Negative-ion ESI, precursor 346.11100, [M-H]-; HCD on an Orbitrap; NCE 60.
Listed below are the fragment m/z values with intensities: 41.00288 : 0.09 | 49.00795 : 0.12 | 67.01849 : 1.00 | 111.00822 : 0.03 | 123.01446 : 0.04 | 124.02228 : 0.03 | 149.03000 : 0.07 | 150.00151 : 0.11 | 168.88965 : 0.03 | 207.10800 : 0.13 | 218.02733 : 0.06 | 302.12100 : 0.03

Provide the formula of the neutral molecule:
C18H21NO4S
What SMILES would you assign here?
CC(C)(C)C1CCc2c(sc(NC(=O)c3ccco3)c2C(=O)O)C1
What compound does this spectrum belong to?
CaCCinh-A01
